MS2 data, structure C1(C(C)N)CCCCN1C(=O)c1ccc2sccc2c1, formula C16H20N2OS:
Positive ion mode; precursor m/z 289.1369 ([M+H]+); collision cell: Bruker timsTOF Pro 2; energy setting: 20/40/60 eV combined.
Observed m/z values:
msms:
  89.039: 14
  95.086: 14
  112.113: 26
  133.012: 77
  135.027: 2
  151.022: 2
  161.007: 93
  272.112: 77
  289.138: 100
Collision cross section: 172.6
